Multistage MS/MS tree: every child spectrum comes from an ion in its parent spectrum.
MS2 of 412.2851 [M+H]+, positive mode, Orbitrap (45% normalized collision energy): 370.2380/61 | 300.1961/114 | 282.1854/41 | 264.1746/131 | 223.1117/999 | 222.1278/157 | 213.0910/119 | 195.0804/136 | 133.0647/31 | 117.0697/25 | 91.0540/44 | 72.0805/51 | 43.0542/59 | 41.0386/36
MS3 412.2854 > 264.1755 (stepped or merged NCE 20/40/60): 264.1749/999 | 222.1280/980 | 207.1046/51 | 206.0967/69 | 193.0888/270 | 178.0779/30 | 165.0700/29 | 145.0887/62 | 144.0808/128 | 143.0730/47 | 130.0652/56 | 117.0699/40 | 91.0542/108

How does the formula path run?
C26H38NO3+ -(C7H16O3)-> C19H22N+
Based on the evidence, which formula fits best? C26H37NO3
Output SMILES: CC(C)C(=O)Oc1ccc(CO)cc1C(CCN(C(C)C)C(C)C)c1ccccc1
Annotated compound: Fesoterodine
